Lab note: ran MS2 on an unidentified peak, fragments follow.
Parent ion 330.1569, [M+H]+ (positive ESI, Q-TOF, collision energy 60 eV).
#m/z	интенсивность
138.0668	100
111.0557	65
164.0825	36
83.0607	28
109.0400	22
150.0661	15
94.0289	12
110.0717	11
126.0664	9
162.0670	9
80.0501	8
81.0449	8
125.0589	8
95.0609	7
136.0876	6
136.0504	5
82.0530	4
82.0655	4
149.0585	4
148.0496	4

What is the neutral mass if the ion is [M+H]+? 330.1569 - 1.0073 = 329.1496 Da.
Of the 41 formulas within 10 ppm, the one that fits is C16H19N5O3 (+2.5 ppm, RDBE 10).
Reading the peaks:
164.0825 C8H10N3O+, loss of C8H10N2O2
138.0668 C6H8N3O+, loss of C10H12N2O2
111.0557 C5H7N2O+, loss of C11H13N3O2
109.0400 C5H5N2O+, loss of C11H15N3O2
83.0607 C4H7N2+, loss of C12H13N3O3
Interpreted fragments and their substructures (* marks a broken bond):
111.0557 *c1nccn(C)c1=O
109.0400 *c1nccn(C)c1=O
Record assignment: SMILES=Cn1ccnc(N2CCC(NC(=O)c3ncccc3O)CC2)c1=O; formula=C16H19N5O3
